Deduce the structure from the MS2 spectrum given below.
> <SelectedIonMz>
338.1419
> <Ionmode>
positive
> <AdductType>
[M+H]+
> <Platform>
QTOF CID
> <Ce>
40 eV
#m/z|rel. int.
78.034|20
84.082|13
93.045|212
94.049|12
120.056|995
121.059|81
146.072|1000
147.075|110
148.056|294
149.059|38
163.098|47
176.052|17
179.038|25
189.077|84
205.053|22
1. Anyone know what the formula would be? C18H16FN5O
2. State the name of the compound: 2-(6-fluoro-1H-indol-3-yl)-N-(1-{[1,2,4]triazolo[4,3-a]pyridin-3-yl}ethyl)acetamide
3. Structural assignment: CC(NC(=O)Cc1c[nH]c2cc(F)ccc12)c1nnc2ccccn12
